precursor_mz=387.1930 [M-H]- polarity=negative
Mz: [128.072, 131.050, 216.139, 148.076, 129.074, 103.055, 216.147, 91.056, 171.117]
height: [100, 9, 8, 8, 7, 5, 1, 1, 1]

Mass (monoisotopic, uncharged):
388.1998
Q: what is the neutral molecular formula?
C21H28N2O5
What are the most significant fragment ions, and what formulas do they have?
216.139 C14H18NO-; 148.076 C9H10NO-; 131.050 C9H7O-; 128.072 C6H10NO2-; 103.055 C8H7-
Loss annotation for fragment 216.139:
C7H9NO4
Give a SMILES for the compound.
O=C(O)CC1CN(C(=O)C2CCN(C(=O)CCc3ccccc3)CC2)CCO1
Library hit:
2-{4-[1-(3-phenylpropanoyl)piperidine-4-carbonyl]morpholin-2-yl}acetic acid
Instrument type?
Bruker timsTOF Pro 2
Collision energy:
60 eV
CCS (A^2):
194.6
